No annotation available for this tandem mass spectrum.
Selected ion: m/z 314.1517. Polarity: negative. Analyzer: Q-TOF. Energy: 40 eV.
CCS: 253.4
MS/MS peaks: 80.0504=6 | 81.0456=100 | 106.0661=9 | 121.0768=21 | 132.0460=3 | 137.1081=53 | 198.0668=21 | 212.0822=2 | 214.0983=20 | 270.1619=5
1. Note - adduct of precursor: [M-H]-
2. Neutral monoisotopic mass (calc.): 315.1583
3. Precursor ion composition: C17H20N3O3-
4. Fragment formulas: 270.1619 C16H20N3O-, 214.0983 C12H12N3O-, 198.0668 C11H8N3O-, 137.1081 C8H13N2-, 132.0460 C8H6NO-, 121.0768 C7H9N2-, 106.0661 C7H8N-, 81.0456 C4H5N2-
5. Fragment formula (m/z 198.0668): C11H8N3O-
6. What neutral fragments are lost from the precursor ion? CO2 (carbon dioxide) to 270.1619
7. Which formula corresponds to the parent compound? C17H21N3O3
8. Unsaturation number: 9
9. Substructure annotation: carboxylic acid; amide; benzene ring; pyrazole
10. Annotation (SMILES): Cc1c(C(=O)Nc2ccccc2CC(=O)O)cnn1C(C)(C)C
